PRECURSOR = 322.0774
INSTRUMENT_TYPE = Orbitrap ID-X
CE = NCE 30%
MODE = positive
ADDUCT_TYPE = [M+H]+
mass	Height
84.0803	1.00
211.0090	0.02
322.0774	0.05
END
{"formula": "C15H16ClN3OS", "smiles": "O=C(CN1CCCC1)Nc1nc(-c2ccc(Cl)cc2)cs1"}
